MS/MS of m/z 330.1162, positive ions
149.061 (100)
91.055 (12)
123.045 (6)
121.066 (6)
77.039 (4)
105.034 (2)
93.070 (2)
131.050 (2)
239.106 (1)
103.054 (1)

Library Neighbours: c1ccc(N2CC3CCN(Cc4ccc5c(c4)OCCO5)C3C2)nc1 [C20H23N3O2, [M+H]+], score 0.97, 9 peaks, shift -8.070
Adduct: [M+H]+
Neutral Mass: 329.1086
Formula: C18H19NO3S
Precursor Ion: C18H20NO3S+
Fragments: 149.061 C9H9O2+; 123.045 C7H7O2+; 121.066 C8H9O+; 91.055 C7H7+; 77.039 C6H5+
Diagnostic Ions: 91.055 = benzyl/tropylium, 77.039 = phenyl
Rdbe: 10
Groups: amide; thioether; benzene ring
Smiles: O=C(CSCc1ccccc1)NCc1ccc2c(c1)OCCO2
Instrument: Bruker timsTOF Pro 2
Collision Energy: 40 eV
Ccs: 175.6
